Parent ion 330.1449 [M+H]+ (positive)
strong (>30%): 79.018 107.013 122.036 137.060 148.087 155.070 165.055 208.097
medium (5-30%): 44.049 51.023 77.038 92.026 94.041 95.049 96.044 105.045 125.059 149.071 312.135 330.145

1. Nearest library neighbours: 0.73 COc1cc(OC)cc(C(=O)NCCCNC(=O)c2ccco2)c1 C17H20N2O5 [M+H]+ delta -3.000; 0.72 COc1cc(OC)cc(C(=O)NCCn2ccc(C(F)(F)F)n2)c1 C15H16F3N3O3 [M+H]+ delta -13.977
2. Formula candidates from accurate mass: C17H19N3O4 (+0.2 ppm), C11H25Cl2N5O2 (-2.8 ppm), C12H19F4N3O3 (+4.2 ppm); 25 CHNOPSFCl formulas within 5 ppm
3. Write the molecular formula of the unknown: C17H19N3O4
4. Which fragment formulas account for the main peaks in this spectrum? 208.097 C11H14NO3+; 165.055 C9H9O3+; 148.087 C8H10N3+; 137.060 C8H9O2+; 122.036 C7H6O2+
5. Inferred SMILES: COc1cc(OC)cc(C(=O)NCCNC(=O)c2ccccn2)c1
6. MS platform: Orbitrap ID-X, MSn scans merged into one pseudo-MS2
7. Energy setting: merged NCE 20/30/40/60
